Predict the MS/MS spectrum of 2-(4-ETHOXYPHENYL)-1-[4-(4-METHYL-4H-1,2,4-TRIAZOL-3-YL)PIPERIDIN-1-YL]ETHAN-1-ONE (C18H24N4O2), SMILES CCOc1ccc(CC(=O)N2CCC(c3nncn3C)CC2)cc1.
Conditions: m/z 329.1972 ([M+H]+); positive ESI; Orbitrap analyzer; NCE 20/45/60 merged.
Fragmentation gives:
82.0648	164
84.0553	81
107.0488	438
109.0758	21
135.0802	204
150.1023	113
165.1134	81
167.1290	997
228.1386	48
311.1866	71
329.1970	999
